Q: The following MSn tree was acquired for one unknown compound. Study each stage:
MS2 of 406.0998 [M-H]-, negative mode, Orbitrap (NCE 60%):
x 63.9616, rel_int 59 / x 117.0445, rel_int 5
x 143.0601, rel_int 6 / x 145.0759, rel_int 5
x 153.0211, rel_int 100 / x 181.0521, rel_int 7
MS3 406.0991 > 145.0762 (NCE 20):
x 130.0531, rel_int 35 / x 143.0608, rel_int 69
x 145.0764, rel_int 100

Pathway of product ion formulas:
C19H21ClN3O3S- -(C10H12ClNO3S)-> C9H9N2-
- What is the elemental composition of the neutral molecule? C19H22ClN3O3S
- What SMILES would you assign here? O=C(NCCCc1ccccc1)Nc1ccc(Cl)c(N2CCCS2(=O)=O)c1
